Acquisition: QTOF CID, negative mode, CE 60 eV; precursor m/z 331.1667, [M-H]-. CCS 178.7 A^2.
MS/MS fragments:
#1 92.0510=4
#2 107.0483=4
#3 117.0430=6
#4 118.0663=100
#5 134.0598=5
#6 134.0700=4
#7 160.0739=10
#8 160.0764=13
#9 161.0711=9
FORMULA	C18H24N2O4
SMILES	c1(C(C)NC(=O)C2CCC(C(=O)O)CC2)cccc(NC(C)=O)c1
